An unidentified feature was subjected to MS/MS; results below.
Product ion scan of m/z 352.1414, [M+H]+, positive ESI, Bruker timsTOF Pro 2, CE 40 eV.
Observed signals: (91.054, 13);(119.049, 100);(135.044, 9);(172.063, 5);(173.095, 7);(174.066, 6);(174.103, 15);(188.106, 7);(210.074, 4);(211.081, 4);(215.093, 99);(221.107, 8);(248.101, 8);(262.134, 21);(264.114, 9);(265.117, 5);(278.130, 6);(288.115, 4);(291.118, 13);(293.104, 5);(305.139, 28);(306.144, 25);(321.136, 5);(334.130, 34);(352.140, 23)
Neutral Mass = 351.1331
Precursor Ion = C18H18N5O3+
Fragments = 334.130 C18H16N5O2+; 305.139 C18H17N4O+; 215.093 C11H11N4O+; 174.103 C10H12N3+; 119.049 C8H7O+
Neutral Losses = H2O (water) to 334.130
Formula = C18H17N5O3
Rdbe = 13
Groups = amide, nitro, benzene ring, pyridine, pyrazole
Smiles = Cc1cc(C)n(-c2ccc(NC(=O)c3cccc([N+](=O)[O-])c3C)cn2)n1
